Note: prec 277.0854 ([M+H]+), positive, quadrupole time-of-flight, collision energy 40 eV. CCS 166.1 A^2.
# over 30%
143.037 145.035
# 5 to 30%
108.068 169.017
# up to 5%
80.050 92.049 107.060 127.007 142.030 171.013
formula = C13H13ClN4O
groups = urea, pyridine, aryl chloride
smiles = Cc1nccc(NC(=O)NCc2ccncc2)c1Cl
